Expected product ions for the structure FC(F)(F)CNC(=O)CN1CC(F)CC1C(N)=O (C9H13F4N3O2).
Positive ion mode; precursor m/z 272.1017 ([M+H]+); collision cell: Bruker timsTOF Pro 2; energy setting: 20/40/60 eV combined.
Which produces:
[227.0811, 100.0] "C8H11F4N2O+"
[80.0502, 39.1]
[88.0564, 16.2] "C4H7FN+"
[145.0777, 10.8] "C6H10FN2O+"
[207.0746, 8.6]
[272.1022, 5.5] "C9H14F4N3O2+"
[179.0797, 3.7] "C7H10F3N2+"
[112.0373, 2.4] "C3H5F3N+"
[68.0502, 2.3] "C4H6N+"
CCS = 155.7
